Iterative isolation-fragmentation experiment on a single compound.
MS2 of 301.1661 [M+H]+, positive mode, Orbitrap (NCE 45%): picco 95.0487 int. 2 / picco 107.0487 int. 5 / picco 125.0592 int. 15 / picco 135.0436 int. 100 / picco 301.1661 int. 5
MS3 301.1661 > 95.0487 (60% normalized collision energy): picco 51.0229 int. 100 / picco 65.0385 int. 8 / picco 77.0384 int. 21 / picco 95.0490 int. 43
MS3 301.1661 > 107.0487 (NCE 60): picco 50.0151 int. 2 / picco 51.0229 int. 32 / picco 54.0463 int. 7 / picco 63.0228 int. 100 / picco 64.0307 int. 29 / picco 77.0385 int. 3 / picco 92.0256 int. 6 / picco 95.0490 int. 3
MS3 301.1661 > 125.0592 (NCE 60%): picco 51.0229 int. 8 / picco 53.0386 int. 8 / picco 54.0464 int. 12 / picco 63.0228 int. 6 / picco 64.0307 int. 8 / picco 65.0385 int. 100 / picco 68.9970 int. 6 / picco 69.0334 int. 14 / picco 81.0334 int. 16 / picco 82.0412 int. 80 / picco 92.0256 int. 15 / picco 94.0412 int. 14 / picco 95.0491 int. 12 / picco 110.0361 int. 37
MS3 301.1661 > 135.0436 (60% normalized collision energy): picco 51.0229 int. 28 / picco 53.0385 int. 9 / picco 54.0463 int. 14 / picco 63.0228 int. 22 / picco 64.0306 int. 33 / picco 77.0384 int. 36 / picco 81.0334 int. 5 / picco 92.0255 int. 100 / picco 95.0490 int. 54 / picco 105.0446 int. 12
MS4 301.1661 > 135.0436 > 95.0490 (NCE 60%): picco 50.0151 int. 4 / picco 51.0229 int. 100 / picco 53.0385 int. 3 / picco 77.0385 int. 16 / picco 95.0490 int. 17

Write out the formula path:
C16H21N4O2+ -(C10H14N4O)-> C6H7O+
C16H21N4O2+ -(C9H14N4O)-> C7H7O+
C16H21N4O2+ -(C8H14N4)-> C8H7O2+ -(C2O)-> C6H7O+
Suggest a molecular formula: C16H20N4O2. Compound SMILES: COc1cccc(C(=O)N2CCn3c(nnc3C(C)C)C2)c1. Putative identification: 7-(3-METHOXYBENZOYL)-3-(PROPAN-2-YL)-5H,6H,7H,8H-[1,2,4]TRIAZOLO[4,3-A]PYRAZINE.
